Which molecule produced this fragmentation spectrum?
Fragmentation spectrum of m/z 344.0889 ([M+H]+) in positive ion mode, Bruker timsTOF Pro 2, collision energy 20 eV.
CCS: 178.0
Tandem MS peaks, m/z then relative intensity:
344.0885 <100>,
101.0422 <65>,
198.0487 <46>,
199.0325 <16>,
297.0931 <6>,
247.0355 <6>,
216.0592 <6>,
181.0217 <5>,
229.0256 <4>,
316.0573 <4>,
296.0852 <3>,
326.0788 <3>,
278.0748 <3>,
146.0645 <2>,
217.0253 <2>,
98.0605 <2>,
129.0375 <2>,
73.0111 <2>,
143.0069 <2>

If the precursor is [M+H]+, then M = 344.0889 - 1.0073 = 343.0816 Da.
Of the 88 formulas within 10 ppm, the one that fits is C16H19ClFNO2S (+2.1 ppm, RDBE 7).
Peak-by-peak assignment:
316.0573 C14H16ClFNO2S+, loss of ethylene (C2H4)
297.0931 C15H17ClFNO2+, loss of CH3S
296.0852 C15H16ClFNO2+, loss of methanethiol (CH4S)
216.0592 C10H12ClFNO+, loss of C6H8OS
199.0325 C10H9ClFO+, loss of C6H11NOS
198.0487 C10H10ClFN+, loss of C6H10O2S
181.0217 C10H7ClF+, loss of C6H13NO2S
101.0422 C5H9S+, loss of C11H11ClFNO2
Bond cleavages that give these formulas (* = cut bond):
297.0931 *C1(C(=O)NC2CCOC2c2ccc(Cl)c(F)c2)CCC1
296.0852 *C1(C(=O)NC2CCOC2c2ccc(Cl)c(F)c2)CCC1
216.0592 *NC1CCOC1c1ccc(Cl)c(F)c1
199.0325 *C1CCOC1c1ccc(Cl)c(F)c1
Structure: CSC1(C(=O)NC2CCOC2c2ccc(Cl)c(F)c2)CCC1 (C16H19ClFNO2S).
